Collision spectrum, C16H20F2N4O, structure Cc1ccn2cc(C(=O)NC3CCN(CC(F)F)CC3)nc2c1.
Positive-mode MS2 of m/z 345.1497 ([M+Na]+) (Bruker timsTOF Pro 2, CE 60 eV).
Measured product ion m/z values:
77.0391 (100), 255.1245 (58), 106.0656 (35), 248.0590 (33), 200.0822 (21), 134.0349 (19), 92.0501 (16), 122.0724 (15), 119.0368 (15), 130.0666 (15), 227.0930 (14), 225.0773 (14), 226.0978 (13), 234.0433 (13), 145.0401 (11), 184.0878 (11), 105.0449 (11), 107.0608 (10), 185.0719 (10), 182.0720 (10)
